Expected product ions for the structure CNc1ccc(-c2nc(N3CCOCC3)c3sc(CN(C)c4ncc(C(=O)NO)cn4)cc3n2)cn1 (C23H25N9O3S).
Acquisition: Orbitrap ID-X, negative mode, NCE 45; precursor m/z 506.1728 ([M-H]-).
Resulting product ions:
strong (>30%): 57.9930 [CNO2-]
medium (5-30%): 108.0199 [C4H2N3O-] 149.0469 [C6H5N4O-] 151.0257 [C5H3N4O2-] 166.0492 340.1225 [C17H18N5OS-]
